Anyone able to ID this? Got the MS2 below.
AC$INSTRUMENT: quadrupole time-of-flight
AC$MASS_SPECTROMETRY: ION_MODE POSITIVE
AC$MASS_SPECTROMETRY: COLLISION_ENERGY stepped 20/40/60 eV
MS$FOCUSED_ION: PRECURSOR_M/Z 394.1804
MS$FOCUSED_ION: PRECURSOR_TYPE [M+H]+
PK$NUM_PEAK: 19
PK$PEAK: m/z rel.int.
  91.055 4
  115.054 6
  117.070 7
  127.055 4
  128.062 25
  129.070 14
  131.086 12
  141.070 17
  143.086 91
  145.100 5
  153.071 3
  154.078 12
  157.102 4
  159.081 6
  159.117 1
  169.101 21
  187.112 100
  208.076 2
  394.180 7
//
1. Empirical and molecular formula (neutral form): C19H27N3O4S
2. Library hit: N-{1,3-dihydrospiro[indene-2,4'-oxan]-3-yl}-1-sulfamoylpiperidine-4-carboxamide
3. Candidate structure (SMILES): NS(=O)(=O)N1CCC(C(=O)NC2c3ccccc3CC23CCOCC3)CC1
